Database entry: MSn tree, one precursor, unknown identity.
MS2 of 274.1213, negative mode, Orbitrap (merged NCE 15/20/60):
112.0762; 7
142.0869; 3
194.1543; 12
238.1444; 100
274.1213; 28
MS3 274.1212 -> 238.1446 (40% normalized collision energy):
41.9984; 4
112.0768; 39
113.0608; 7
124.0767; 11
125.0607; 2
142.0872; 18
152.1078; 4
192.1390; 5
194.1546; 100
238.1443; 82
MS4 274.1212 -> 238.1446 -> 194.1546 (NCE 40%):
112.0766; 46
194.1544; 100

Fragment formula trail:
C13H21ClNO3- -(ClH)-> C13H20NO3- -(CO2)-> C12H20NO-
{"adduct": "[M+Cl]-", "formula": "C13H21NO3", "name": "4-cyclopentaneamidocyclohexane-1-carboxylic acid", "smiles": "O=C(O)C1CCC(NC(=O)C2CCCC2)CC1"}
